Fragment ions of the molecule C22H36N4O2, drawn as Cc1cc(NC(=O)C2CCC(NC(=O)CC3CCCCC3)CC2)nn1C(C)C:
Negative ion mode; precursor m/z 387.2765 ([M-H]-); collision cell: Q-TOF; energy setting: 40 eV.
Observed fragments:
95.049 (100, C6H7O-), 122.036 (27, C5H4N3O-), 123.081 (9, C8H11O-), 124.077 (24, C7H10NO-), 138.102 (22, C7H12N3-), 221.141 (4, C11H17N4O-), 387.278 (4, C22H35N4O2-)
Ion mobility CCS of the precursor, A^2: 201.3
